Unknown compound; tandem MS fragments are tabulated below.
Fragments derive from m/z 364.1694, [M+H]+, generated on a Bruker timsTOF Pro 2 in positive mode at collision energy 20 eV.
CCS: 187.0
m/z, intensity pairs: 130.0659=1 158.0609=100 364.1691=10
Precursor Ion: C18H26N3O3S+
Formula: C18H25N3O3S
Rdbe: 8
Groups: amide; sulfonamide; benzene ring; indole; piperidine
Smiles: CCS(=O)(=O)N(C)C1CCN(C(=O)c2cccc3c2ccn3C)CC1
Name: N-methyl-N-[1-(1-methyl-1H-indole-4-carbonyl)piperidin-4-yl]ethane-1-sulfonamide
